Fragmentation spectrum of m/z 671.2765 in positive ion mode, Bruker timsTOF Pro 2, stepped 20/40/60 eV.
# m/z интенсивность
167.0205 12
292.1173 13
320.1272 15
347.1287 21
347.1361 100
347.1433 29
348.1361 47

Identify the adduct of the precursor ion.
[2M+Na]+
Identify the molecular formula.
C15H16N8O
Suggested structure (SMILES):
n1(C2CCCN(C(=O)c3ccccc3-n3cnnn3)C2)cncn1
